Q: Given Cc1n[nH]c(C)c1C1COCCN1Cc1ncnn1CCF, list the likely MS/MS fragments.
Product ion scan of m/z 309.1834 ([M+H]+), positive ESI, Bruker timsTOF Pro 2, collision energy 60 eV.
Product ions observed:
68.050 = 13 C4H6N+
70.041 = 23 C2H4N3+
80.050 = 11
82.066 = 9 C5H8N+
92.050 = 10
94.066 = 8
98.061 = 14 C5H8NO+
109.077 = 100
116.063 = 11 C4H7FN3+
121.077 = 15
123.092 = 38 C7H11N2+
133.077 = 12
134.072 = 37
136.089 = 7
148.088 = 23
150.103 = 18
151.111 = 13
178.098 = 8 C9H12N3O+
